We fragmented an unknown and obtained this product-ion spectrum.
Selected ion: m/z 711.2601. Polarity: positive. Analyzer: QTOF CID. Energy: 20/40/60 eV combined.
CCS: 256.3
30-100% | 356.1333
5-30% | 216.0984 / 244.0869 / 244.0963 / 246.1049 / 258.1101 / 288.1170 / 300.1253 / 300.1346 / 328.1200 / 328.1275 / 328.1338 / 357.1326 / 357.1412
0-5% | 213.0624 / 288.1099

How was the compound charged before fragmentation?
[2M+H]+
Give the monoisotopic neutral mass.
355.1256
Ion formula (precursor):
C30H33F6N10O4+
Write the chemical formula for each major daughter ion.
356.1333 C15H17F3N5O2+; 258.1101 C13H15F3NO+
Composition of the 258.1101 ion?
C13H15F3NO+
What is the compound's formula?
C15H16F3N5O2
Hydrogen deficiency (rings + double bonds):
9
Groups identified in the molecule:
amide, benzene ring, morpholine, trifluoromethyl
Structure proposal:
c1cc(C2CN(C(=O)Cn3cnnn3)C(C)CO2)cc(C(F)(F)F)c1
Common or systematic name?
1-{5-methyl-2-[3-(trifluoromethyl)phenyl]morpholin-4-yl}-2-(1H-1,2,3,4-tetrazol-1-yl)ethan-1-one
